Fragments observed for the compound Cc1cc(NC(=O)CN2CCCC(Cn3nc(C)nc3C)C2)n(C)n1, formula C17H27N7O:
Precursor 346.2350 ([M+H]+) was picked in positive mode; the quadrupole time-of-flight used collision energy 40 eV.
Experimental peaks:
dominant (>30%): 110.097 [C7H12N+]	207.161 [C11H19N4+] | intermediate (5-30%): 124.088 [C6H10N3+]	164.119 [C9H14N3+]	249.172 [C13H21N4O+] | minor (<5%): 98.097 [C6H12N+]	195.124 [C9H15N4O+]
CCS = 186.5
